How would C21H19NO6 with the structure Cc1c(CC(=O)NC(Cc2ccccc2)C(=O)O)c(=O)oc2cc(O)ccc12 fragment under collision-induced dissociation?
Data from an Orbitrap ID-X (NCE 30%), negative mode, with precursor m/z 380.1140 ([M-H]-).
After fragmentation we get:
(380.112,4)(C21H18NO6-) (336.122,8)(C20H18NO4-) (292.133,3)(C19H18NO2-) (226.086,3)(C14H12NO2-) (215.033,100)(C12H7O4-) (200.070,24)(C12H10NO2-) (190.049,4)(C10H8NO3-) (189.054,53)(C11H9O3-) (187.039,8)(C11H7O3-) (175.039,2)(C10H7O3-) (164.070,66)(C9H10NO2-) (147.044,10)(C9H7O2-) (135.044,54)(C8H7O2-) (117.034,10)(C8H5O-) (109.029,5) (82.029,8)(C4H4NO-)
